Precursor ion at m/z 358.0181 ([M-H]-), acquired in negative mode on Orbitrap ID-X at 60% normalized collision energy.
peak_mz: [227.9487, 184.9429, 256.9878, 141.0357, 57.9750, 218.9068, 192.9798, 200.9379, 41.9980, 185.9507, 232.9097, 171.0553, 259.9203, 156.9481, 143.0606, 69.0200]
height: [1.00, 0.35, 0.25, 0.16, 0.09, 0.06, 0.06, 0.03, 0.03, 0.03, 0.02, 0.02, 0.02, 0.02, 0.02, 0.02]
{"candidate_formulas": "C8H16ClF2NO8S (+0.2 ppm), C14H15Cl2N3O2S (-2.3 ppm), C13H6F5N5S (-2.9 ppm), C22H11Cl2N (-4.1 ppm), C8H17F3NO5PS2 (+4.4 ppm); 71 CHNOPSFCl formulas within 5 ppm", "formula": "C14H15Cl2N3O2S", "diagnostic_ions": "41.9980 = cyanate", "groups": "amide, benzene ring, aryl chloride", "smiles": "CCOc1c(Cl)cc(C(=O)Nc2nnc(C(C)C)s2)cc1Cl"}
